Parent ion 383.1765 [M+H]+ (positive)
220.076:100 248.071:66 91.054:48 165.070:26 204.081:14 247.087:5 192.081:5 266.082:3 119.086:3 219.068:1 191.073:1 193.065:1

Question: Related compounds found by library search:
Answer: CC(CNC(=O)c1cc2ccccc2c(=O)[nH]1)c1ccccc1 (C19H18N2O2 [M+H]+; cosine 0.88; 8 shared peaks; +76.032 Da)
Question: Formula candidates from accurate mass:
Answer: C16H24FN6O2P (+2.6 ppm), C25H22N2O2 (+2.9 ppm), C17H27ClN6S (-3.7 ppm), C14H30N4O4S2 (-4.2 ppm), C17H32ClO5P (+4.3 ppm); 46 CHNOPSFCl formulas within 5 ppm
Question: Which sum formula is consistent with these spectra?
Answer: C25H22N2O2
Question: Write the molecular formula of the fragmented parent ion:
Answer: C25H23N2O2+
Question: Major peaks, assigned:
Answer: 248.071 C16H10NO2+, 247.087 C16H11N2O+, 220.076 C15H10NO+, 204.081 C15H10N+, 192.081 C14H10N+, 91.054 C7H7+
Question: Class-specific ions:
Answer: 91.054 = benzyl/tropylium
Question: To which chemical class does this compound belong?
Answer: Organoheterocyclic compounds > Quinolines and derivatives
Question: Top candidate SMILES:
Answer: CCC(NC(=O)c1c(O)c(-c2ccccc2)nc2ccccc12)c1ccccc1
Question: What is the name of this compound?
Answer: 3-hydroxy-2-phenyl-N-(1-phenylpropyl)quinoline-4-carboxamide
Question: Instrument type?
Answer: Orbitrap ID-X
Question: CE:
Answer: NCE 60
